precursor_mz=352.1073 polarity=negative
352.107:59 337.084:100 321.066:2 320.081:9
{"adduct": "[M-H]-", "formula": "C14H19N5O4S", "neutral_losses": "CH3 (a methyl radical) to 337.084; CH4O (methanol) to 320.081", "groups": "methoxy, sulfonamide, benzene ring, pyrimidine", "smiles": "COc1cc(C(C)C)c(Oc2cnc(N)nc2N)cc1S(N)(=O)=O", "name": "Gefapixant", "instrument": "Orbitrap ID-X", "collision_energy": "NCE 20%"}
